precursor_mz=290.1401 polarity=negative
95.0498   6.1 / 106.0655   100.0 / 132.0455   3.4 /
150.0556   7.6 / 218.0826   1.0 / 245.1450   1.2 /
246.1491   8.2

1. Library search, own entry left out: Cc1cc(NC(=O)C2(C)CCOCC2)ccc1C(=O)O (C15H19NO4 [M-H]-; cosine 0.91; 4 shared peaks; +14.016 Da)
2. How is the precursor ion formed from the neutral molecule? [M-H]-
3. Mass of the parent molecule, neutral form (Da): 291.1471
4. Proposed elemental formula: C16H21NO4
5. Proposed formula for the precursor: C16H20NO4-
6. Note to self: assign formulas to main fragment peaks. 246.1491 C15H20NO2-, 150.0556 C8H8NO2-, 132.0455 C8H6NO-, 106.0655 C7H8N-, 95.0498 C6H7O-
7. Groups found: carboxylic acid, amide, benzene ring
8. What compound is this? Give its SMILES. Cc1cc(NC(=O)C2C(C)OC(C)C2C)ccc1C(=O)O
9. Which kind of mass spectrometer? Bruker timsTOF Pro 2
10. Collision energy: 40 eV
11. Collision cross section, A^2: 184.4
